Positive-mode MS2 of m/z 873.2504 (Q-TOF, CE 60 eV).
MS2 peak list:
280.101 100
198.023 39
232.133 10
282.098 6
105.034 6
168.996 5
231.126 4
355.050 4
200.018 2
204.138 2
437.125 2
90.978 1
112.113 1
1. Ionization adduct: [2M+H]+
2. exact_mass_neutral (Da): 436.1224
3. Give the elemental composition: C21H25ClN2O4S
4. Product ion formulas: 280.101 C14H18NO3S+, 198.023 C8H8NO3S+, 168.996 C7H5O3S+, 105.034 C7H5O+
5. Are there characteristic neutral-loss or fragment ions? 105.034 = benzoyl
6. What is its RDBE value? 10
7. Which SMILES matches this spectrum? COc1ccc(Cl)cc1NC(=O)c1cccc(S(=O)(=O)N(C)C2CCCCC2)c1
